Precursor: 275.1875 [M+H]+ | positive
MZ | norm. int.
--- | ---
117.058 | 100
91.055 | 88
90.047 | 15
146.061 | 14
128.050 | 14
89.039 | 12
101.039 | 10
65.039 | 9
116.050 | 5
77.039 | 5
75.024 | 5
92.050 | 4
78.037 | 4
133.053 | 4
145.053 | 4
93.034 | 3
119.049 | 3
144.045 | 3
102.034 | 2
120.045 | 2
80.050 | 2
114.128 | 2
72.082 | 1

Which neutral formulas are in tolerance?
C13H27N2O2P (-2.9 ppm), C15H22N4O (+3.1 ppm), C12H26N4OS (-9.2 ppm); 9 CHNOPSFCl formulas within 10 ppm
Elemental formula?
C15H22N4O
Give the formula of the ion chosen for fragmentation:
C15H23N4O+
2D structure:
CC(C)N(Cc1cn(-c2ccc(O)cc2)nn1)C(C)C
Instrument:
Bruker timsTOF Pro 2
CE:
60 eV
CCS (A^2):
169.9
